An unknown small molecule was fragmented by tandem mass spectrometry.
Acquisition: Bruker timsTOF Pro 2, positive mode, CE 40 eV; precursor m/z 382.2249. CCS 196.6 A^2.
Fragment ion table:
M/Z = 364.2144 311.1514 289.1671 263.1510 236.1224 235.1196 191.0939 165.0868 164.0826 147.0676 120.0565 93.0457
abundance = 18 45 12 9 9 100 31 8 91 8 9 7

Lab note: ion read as [M+H]+, so M = 382.2249 - 1.0073 = 381.2176 Da.
Accurate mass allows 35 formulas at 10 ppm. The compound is C21H27N5O2 (+3.0 ppm, 11 rings plus double bonds).
So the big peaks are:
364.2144 C21H26N5O+, loss of water (H2O)
311.1514 C17H19N4O2+, loss of C4H9N
235.1196 C11H15N4O2+, loss of C10H13N
191.0939 C9H11N4O+, loss of C12H17NO
164.0826 C8H10N3O+, loss of C13H18N2O
Suggested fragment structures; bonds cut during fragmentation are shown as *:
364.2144 *CCN(CC*)c1nccc(C(=O)N2CCN(c3ccccc3)CC2CC)n1
235.1196 *CCN(*)C(=O)c1ccnc(N2CCOCC2)n1
164.0826 *c1ccnc(N2CCOCC2)n1
The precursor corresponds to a C21H27N5O2 species with structure CCC1CN(c2ccccc2)CCN1C(=O)c1ccnc(N2CCOCC2)n1.
